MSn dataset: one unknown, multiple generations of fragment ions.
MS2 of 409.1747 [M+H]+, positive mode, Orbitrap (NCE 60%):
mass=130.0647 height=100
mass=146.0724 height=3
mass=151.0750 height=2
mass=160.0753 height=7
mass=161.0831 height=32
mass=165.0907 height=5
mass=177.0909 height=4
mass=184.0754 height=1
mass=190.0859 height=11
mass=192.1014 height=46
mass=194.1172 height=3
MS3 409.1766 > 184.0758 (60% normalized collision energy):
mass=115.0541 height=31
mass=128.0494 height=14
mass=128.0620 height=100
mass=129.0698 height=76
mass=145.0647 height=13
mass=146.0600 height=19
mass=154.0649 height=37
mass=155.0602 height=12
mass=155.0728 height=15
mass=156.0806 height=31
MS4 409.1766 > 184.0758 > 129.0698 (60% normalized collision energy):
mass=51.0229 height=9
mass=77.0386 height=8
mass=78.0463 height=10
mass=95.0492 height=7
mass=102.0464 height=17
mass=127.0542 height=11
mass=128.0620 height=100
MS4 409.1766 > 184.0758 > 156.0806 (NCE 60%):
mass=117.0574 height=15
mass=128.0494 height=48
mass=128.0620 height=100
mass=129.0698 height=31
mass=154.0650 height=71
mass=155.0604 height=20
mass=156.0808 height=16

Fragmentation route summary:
C23H25N2O5+ -(C11H15NO4)-> C12H10NO+ -(C2HNO)-> C10H9+
C23H25N2O5+ -(C11H15NO4)-> C12H10NO+ -(CO)-> C11H10N+
Formula:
C23H24N2O5
Proposed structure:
OC(=O)C1Cc2cc(OC)c(OC)cc2CN1C(=O)CCc1c[nH]c2ccccc12
